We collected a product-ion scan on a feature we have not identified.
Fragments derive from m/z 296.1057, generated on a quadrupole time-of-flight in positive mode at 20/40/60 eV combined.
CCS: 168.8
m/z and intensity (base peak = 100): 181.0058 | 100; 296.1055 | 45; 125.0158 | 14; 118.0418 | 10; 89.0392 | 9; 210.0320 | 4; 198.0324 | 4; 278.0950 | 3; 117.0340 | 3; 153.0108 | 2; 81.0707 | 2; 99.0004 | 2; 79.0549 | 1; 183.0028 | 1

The [M+H]+ assignment implies a neutral mass of 296.1057 - 1.0073 = 295.0984 Da.
Elemental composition C15H18ClNO3 (+3.1 ppm, RDBE 7), picked from 36 formulas within 10 ppm.
MS2 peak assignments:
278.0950 C15H17ClNO2+, loss of water (H2O)
210.0320 C10H9ClNO2+, loss of C5H10O
198.0324 C9H9ClNO2+, loss of C6H10O
181.0058 C9H6ClO2+, loss of C6H13NO
125.0158 C7H6Cl+, loss of C8H13NO3; chlorobenzyl
89.0392 C7H5+, loss of C8H14ClNO3
Identified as 1-(5-chloro-2,3-dihydro-1-benzofuran-7-carbonyl)-2,2-dimethylpyrrolidin-3-ol (C15H18ClNO3); SMILES: C1COc2c1cc(Cl)cc2C(=O)N1CCC(O)C1(C)C
